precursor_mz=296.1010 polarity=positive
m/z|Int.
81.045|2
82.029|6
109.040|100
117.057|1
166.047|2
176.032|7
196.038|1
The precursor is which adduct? [M+H]+
Anyone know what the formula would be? C14H12F3N3O
Annotation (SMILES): Cn1cc(C(=O)N2CCc3c2cccc3C(F)(F)F)cn1
Which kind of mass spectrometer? Bruker timsTOF Pro 2
CE: 60 eV
CCS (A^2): 161.5
